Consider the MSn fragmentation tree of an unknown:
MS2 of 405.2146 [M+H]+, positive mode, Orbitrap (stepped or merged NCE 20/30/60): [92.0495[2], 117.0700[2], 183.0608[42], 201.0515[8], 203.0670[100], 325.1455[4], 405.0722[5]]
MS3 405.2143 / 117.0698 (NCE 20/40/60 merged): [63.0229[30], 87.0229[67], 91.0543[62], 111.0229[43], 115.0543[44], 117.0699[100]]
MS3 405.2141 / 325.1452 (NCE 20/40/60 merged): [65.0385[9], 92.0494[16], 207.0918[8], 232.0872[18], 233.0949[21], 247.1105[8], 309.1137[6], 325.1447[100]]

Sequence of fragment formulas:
C26H27F2N2+, minus C17H18F2N2 gives C9H9+
{"formula": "C26H26F2N2", "name": "flunarizine", "smiles": "Fc1ccc(C(c2ccc(F)cc2)N2CCN(CC=Cc3ccccc3)CC2)cc1"}
